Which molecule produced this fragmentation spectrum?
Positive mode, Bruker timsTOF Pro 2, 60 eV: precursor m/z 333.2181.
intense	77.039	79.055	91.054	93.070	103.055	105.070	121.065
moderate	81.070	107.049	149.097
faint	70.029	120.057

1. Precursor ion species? [M+H]+
2. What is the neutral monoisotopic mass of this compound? 332.2100
3. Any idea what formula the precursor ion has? C19H29N2O3+
4. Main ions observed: 121.065 C8H9O+; 105.070 C8H9+; 103.055 C8H7+; 79.055 C6H7+; 77.039 C6H5+
5. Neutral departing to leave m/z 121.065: C11H20N2O2
6. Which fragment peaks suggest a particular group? 91.054 = benzyl/tropylium, 77.039 = phenyl
7. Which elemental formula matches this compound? C19H28N2O3
8. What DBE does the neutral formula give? 7
9. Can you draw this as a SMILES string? CCOc1ccccc1C(C)NC(=O)N1CCOCC2(CCC2)C1
10. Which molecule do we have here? N-[1-(2-ethoxyphenyl)ethyl]-6-oxa-9-azaspiro[3.6]decane-9-carboxamide
